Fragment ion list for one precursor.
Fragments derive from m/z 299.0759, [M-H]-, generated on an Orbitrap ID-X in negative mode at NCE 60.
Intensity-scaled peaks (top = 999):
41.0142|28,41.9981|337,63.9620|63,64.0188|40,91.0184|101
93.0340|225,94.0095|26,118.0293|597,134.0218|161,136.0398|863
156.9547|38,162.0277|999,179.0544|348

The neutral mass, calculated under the [M-H]- assumption, is 299.0759 + 1.0073 = 300.0832 Da.
Accurate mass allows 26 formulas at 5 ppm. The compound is C12H11F3N4O2 (-0.8 ppm, 8 rings plus double bonds).
Interpretation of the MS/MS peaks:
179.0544 C5H6F3N4-, loss of C7H4O2
162.0277 C5H3F3N3-, loss of C7H7NO2
136.0398 C7H6NO2-, loss of C5H4F3N3
118.0293 C7H4NO-, loss of C5H6F3N3O
93.0340 C6H5O-, loss of C6H5F3N4O
91.0184 C6H3O-, loss of C6H7F3N4O
41.9981 CNO-, loss of C11H10F3N3O; cyanate
Substructure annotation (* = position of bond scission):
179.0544 *NC(C)c1nc(C(F)(F)F)n[nH]1
162.0277 *C(C)c1nc(C(F)(F)F)n[nH]1
136.0398 *NC(=O)c1ccccc1O
118.0293 *NC(=O)c1ccccc1*
ID: CC(NC(=O)c1ccccc1O)c1nc(C(F)(F)F)n[nH]1  FORMULA: C12H11F3N4O2
